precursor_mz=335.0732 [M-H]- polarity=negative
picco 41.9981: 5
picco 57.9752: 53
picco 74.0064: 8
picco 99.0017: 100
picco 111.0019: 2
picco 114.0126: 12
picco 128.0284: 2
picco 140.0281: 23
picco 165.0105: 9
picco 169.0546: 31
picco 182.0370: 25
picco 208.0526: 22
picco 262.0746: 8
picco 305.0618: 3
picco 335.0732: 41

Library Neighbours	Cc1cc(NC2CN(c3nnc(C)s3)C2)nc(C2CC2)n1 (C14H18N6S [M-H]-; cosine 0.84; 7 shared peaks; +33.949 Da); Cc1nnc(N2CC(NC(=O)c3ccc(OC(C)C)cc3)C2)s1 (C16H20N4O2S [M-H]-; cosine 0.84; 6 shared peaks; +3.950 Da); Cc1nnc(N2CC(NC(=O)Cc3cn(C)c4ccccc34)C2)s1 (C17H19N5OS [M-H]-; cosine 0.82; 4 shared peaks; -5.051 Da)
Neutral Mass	336.0812
Formula	C15H17ClN4OS
Fragments	208.0526 C11H11ClNO-; 182.0370 C9H9ClNO-; 140.0281 C5H6N3S-; 114.0126 C3H4N3S-; 99.0017 C3H3N2S-
Diagnostic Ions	41.9981 = cyanate
Groups	amide; benzene ring; aryl chloride
Smiles	Cc1nnc(N2CC(NC(=O)CCc3cccc(Cl)c3)C2)s1
Instrument	Orbitrap ID-X
Collision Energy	NCE 30
